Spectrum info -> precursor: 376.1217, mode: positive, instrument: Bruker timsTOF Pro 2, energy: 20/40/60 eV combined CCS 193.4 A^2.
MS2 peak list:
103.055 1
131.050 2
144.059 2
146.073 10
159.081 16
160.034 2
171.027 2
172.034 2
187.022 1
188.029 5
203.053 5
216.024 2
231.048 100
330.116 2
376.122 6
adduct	[M+H]+
formula	C19H21NO5S
smiles	COc1ccc(-c2cc(C(=O)N3CC(C)OC(C(=O)O)C3)sc2C)cc1
